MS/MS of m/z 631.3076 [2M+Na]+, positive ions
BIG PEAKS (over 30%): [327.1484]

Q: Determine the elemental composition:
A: C17H21FN2O2
Q: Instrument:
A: Bruker timsTOF Pro 2
Q: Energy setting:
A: 40 eV
Q: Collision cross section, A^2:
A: 255.3
